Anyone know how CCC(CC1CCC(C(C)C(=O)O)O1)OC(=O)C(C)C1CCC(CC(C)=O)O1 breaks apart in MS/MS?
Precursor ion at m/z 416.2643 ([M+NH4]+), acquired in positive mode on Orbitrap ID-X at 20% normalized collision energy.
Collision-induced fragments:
201.112 100 [C10H17O4+] / 183.102 62 [C10H15O3+] / 199.133 55 [C11H19O3+] / 181.123 34 [C11H17O2+] / 165.091 25 [C10H13O2+] / 127.075 17 [C7H11O2+] / 143.070 14 [C7H11O3+] / 381.228 10 [C21H33O6+]
